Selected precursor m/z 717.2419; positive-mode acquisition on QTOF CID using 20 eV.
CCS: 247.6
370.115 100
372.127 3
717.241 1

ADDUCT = [2M+Na]+
FORMULA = C15H17F4N3O2
PRECURSOR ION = C30H34F8N6NaO4+
